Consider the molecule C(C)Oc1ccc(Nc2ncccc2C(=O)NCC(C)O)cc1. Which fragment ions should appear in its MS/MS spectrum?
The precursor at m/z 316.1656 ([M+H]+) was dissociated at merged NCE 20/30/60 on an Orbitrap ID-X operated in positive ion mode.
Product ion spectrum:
316.1657 34 C17H22N3O3+
285.1234 9 C16H17N2O3+
241.0971 100 C14H13N2O2+
213.0658 95 C12H9N2O2+
212.0579 4 C12H8N2O2+
185.0707 21 C11H9N2O+
184.0629 25 C11H8N2O+
183.0763 15
177.0909 5
174.0549 34
157.0756 8 C10H9N2+
156.0673 3 C10H8N2+
155.0810 7
149.0594 4
146.0596 13 C9H8NO+
139.0864 8 C7H11N2O+
132.0440 9
84.0805 3
